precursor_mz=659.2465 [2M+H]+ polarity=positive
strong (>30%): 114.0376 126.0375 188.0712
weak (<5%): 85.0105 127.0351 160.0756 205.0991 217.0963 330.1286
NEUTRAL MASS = 329.1198
FORMULA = C17H19N3O2S
SMILES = c1ccc(C(=O)NCc2sc(C)nc2C)cc1N1CCCC1=O
INSTRUMENT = Bruker timsTOF Pro 2
COLLISION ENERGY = 60 eV
CCS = 240.1
